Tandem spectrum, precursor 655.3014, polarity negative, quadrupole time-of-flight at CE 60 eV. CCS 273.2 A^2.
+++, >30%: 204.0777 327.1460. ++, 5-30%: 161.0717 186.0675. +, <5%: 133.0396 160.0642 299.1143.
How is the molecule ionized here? [2M-H]-. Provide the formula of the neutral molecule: C17H20N4O3. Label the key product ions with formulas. 327.1460 C17H19N4O3-; 299.1143 C15H15N4O3-; 204.0777 C10H10N3O2-; 186.0675 C10H8N3O-; 161.0717 C9H9N2O-. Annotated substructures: amide, benzene ring, imidazole. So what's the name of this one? N-[1-(3,5-dimethyl-1,2-oxazol-4-yl)ethyl]-1-ethyl-2-oxo-2,3-dihydro-1H-1,3-benzodiazole-5-carboxamide. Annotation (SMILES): CCn1c(=O)[nH]c2cc(C(=O)NC(C)c3c(C)noc3C)ccc21.
